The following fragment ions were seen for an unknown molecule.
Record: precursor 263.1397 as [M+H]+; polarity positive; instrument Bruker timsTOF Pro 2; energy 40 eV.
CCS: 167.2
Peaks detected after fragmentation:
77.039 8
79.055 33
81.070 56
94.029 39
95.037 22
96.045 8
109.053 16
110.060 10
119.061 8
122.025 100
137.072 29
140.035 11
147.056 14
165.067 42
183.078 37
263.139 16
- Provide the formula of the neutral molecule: C14H18N2O3
- Functional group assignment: amide; pyridine; morpholine
- In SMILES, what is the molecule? O=C(c1cc[nH]c(=O)c1)N1CCOCC12CCCC2
- Title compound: 4-{9-oxa-6-azaspiro[4.5]decane-6-carbonyl}-1,2-dihydropyridin-2-one
